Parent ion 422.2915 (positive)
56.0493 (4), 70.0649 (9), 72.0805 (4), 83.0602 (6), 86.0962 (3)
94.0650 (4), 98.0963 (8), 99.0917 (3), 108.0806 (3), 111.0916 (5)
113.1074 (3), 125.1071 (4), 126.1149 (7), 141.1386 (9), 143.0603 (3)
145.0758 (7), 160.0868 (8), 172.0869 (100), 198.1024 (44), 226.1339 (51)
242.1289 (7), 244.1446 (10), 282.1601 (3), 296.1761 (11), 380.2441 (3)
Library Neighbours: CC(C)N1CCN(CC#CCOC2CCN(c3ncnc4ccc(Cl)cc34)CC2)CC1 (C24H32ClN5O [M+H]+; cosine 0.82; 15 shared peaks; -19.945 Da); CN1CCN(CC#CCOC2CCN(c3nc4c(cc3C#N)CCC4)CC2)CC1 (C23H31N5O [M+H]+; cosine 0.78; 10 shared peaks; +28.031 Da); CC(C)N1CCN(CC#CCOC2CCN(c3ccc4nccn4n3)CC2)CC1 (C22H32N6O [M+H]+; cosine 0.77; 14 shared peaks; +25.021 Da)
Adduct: [M+H]+
Neutral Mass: 421.2842
Candidate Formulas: C25H35N5O (+0.1 ppm), C17H36F5N5O (+0.5 ppm), C17H37ClFN9 (-0.5 ppm), C22H41F2NO2S (+3.8 ppm), C24H40ClN3O (-4.2 ppm); 14 CHNOPSFCl formulas within 5 ppm
Formula: C25H35N5O
Fragments: 296.1761 C18H22N3O+; 244.1446 C14H18N3O+; 226.1339 C14H16N3+; 198.1024 C12H12N3+; 172.0869 C10H10N3+
Smiles: Cc1nnc(N2CCC(OCC#CCN3CCN(C(C)C)CC3)CC2)c2ccccc12
Instrument: Orbitrap ID-X
Collision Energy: 60% (normalized)
